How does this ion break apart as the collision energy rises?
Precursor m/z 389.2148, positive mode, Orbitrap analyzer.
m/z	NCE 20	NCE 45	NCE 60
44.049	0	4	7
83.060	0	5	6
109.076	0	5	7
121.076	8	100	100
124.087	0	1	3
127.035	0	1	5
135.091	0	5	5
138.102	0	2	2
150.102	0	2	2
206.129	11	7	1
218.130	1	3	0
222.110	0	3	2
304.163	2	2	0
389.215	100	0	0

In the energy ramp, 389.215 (C21H27F2N4O+) starts as the base peak and 121.076 (C7H9N2+) ends as it.
{"adduct": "[M+H]+", "fragments": "206.129 C11H16N3O+; 121.076 C7H9N2+", "formula": "C21H26F2N4O", "smiles": "Cn1ccnc1C1CN(CCCc2c(F)cccc2F)CC1NC(=O)C1CC1"}
